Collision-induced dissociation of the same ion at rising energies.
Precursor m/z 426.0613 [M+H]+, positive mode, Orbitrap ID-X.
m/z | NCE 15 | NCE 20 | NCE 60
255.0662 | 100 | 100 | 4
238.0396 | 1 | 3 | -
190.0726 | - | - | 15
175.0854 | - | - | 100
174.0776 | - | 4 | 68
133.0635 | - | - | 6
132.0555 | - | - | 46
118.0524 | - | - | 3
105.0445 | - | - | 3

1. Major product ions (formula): 255.0662 C8H11N6O2S+; 174.0776 C8H8N5+
2. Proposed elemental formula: C15H13F2N7O2S2
3. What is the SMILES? N(c1ccc(S(N)(=O)=O)cc1)c1nc(N)n(C(=S)Nc2c(F)cccc2F)n1
4. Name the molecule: Cdk1/2 Inhibitor III
